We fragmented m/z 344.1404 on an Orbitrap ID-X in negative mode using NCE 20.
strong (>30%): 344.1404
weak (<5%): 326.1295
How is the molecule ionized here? [M-H]-
Monoisotopic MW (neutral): 345.1477
Precursor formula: C21H18N3O2-
Give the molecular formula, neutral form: C21H19N3O2
What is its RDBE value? 14
Groups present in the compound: amide, benzene ring, pyridine
What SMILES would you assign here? CC(NC(=O)c1ccccc1NC(=O)c1cccnc1)c1ccccc1
